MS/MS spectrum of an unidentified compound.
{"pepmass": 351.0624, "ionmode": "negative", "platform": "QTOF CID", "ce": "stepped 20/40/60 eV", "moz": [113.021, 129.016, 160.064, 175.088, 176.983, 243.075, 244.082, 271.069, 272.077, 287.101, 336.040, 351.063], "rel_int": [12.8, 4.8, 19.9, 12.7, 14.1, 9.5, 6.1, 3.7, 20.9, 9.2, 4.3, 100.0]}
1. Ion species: [M-H]-
2. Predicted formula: C16H14F2N2O3S
3. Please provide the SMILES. CN1C(=O)CCc2cc(NS(=O)(=O)c3cc(F)cc(F)c3)ccc21
